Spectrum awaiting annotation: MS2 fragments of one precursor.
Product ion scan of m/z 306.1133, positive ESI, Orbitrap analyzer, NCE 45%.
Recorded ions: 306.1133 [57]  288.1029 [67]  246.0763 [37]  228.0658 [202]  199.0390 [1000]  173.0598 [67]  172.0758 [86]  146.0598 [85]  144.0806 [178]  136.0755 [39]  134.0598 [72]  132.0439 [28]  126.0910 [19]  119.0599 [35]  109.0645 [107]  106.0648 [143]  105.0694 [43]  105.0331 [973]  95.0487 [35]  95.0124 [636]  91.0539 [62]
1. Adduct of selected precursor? [M+H]+
2. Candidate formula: C19H15NO3
3. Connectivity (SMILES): c1ccccc1C(=O)c1ccc(C(=O)Nc2cccc(C)c2)o1
4. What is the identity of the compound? 5-benzoyl-N-(3-methylphenyl)-2-furamide
